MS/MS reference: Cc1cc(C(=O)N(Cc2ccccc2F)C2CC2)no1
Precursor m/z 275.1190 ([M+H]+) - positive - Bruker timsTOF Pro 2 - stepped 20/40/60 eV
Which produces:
83.029 14
109.045 100
149.077 6
Ion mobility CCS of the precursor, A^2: 158.1
